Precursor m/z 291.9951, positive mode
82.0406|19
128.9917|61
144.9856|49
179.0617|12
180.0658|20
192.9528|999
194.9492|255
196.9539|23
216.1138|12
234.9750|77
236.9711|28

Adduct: [M+H]+
Formula: C9H7ClFN3O3S
Smiles: Cc1nonc1NS(=O)(=O)c1ccc(F)cc1Cl
Instrument: Bruker timsTOF Pro 2
Collision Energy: 20 eV
Ccs: 152.7
